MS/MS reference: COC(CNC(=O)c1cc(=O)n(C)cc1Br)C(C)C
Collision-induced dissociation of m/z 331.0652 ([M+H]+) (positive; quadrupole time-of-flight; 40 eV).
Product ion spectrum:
m/z 152.059, Int. 13 "C7H8N2O2+"
m/z 157.961, Int. 28 "C5H5BrN+"
m/z 164.059, Int. 8 "C8H8N2O2+"
m/z 185.956, Int. 55 "C6H5BrNO+"
m/z 186.963, Int. 19 "C6H6BrNO+"
m/z 187.971, Int. 11 "C6H7BrNO+"
m/z 213.951, Int. 100 "C7H5BrNO2+"
m/z 230.977, Int. 25 "C7H8BrN2O2+"
